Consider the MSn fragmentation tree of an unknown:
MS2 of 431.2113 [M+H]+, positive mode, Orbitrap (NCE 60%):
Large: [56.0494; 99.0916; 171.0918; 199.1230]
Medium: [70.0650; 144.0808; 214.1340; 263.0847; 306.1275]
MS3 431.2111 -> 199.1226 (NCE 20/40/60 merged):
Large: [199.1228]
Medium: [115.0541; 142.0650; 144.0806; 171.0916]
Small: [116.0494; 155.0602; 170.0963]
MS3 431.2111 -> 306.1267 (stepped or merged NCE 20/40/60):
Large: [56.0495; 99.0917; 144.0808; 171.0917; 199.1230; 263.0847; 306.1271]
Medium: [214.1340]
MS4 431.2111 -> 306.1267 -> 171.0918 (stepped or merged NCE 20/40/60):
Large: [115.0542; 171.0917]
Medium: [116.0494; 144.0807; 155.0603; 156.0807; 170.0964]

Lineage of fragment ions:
C22H31N4O3S+ -(C7H11NO)-> C15H20N3O2S+ -(C4H9NO2S)-> C11H11N2+
{"formula": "C22H30N4O3S", "name": "N-CYCLOHEXYL-4-(4-METHYL-1,1-DIOXIDO-5-PHENYL-3-ISOTHIAZOLYL)-1,4-DIAZEPANE-1-CARBOXAMIDE", "smiles": "CC1=C(c2ccccc2)S(=O)(=O)N=C1N1CCCN(C(=O)NC2CCCCC2)CC1"}
